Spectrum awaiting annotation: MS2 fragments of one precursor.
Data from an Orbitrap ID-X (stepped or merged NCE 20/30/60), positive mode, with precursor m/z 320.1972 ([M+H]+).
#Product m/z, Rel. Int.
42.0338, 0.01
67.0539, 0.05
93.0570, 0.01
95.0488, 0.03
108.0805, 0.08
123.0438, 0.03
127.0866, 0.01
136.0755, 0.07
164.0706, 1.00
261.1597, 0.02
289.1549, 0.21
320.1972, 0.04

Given [M+H]+, one obtains M = 320.1972 - 1.0073 = 319.1899 Da.
8 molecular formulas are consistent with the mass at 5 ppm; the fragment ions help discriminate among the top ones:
C17H25N3O3 +1.0 ppm, 100%
C10H25N9OS -1.1 ppm, 98%
C12H26ClN7O +3.7 ppm, 93%
The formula C17H25N3O3 best accounts for the observed fragments, at +1.0 ppm and RDBE 7.
Here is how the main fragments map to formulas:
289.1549 C16H21N2O3+, loss of methylamine (CH5N)
164.0706 C9H10NO2+, loss of C8H16N2O
136.0755 C8H10NO+, loss of C9H16N2O2
108.0805 C7H10N+, loss of C10H16N2O3
67.0539 C5H7+, loss of C12H19N3O3
Confirmed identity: 2-[N-(cyclobutylmethyl)-1-(5-ethyl-1-methyl-6-oxo-1,6-dihydropyridin-3-yl)formamido]-N-methylacetamide, C17H25N3O3, c1(=O)c(CC)cc(C(=O)N(CC(=O)NC)CC2CCC2)cn1C
